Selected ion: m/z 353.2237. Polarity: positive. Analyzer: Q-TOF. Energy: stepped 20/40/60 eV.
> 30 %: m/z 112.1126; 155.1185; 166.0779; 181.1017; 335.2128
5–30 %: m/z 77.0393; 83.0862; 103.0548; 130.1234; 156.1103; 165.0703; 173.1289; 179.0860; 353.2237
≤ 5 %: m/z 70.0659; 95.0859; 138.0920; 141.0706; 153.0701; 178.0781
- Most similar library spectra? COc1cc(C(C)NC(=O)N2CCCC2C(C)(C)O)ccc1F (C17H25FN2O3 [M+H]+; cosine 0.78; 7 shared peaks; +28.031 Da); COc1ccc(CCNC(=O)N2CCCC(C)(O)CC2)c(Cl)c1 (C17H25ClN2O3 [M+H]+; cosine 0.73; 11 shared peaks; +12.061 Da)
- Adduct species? [M+H]+
- So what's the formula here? C22H28N2O2
- Determine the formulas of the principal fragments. 335.2128 C22H27N2O+, 181.1017 C14H13+, 112.1126 C7H14N+
- Diagnostic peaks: 77.0393 = phenyl
- Ring/double-bond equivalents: 10
- Any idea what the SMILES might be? CC1(O)CCCN(C(=O)NC(Cc2ccccc2)c2ccccc2)CC1
